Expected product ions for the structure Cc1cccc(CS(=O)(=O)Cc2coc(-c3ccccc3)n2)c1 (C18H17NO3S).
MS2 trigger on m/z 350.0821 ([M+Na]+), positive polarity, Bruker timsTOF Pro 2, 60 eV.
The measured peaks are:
Major: [103.0552 [C8H7+]]
Moderate: [77.0391 [C6H5+], 105.0707 [C8H9+], 130.0653 [C9H8N+], 132.0575, 167.0745]
Minor: [155.0884]
Ion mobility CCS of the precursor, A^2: 180.4
